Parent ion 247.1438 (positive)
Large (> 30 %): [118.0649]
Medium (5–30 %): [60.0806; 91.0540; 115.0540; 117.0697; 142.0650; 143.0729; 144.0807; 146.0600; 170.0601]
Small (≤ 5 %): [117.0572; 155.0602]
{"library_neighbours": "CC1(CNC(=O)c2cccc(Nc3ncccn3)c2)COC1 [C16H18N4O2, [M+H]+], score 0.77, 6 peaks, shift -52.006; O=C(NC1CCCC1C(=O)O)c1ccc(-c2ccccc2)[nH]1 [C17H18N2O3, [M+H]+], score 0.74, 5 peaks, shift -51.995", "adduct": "[M]+", "formula": "C14H19N2O2+", "precursor_ion": "C14H19N2O2+", "diagnostic_ions": "60.0806 = protonated trimethylamine", "class": "Carboxylic acids and derivatives / Amino acids, peptides, and analogues", "groups": "carboxylic acid; quaternary ammonium; benzene ring; indole", "smiles": "O=C(O)C(Cc1c[nH]c2ccccc12)[N+](C)(C)C", "name": "Hypaphorine", "instrument": "Orbitrap ID-X", "collision_energy": "NCE 60%"}
